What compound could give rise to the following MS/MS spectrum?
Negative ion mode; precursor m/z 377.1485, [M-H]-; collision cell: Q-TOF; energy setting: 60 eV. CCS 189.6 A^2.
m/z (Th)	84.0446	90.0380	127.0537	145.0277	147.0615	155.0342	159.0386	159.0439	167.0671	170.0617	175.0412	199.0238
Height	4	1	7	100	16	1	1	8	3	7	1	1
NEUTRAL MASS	378.1555
PRECURSOR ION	C20H20F3N2O2-
FRAGMENTS	159.0439 C10H7O2-, 145.0277 C7H4F3-, 84.0446 C4H6NO-
FORMULA	C20H21F3N2O2
RDBE	10
GROUPS	amide, benzene ring, trifluoromethyl
SMILES	CC(=O)NC(CC(=O)NC(C)c1cccc(C(F)(F)F)c1)c1ccccc1
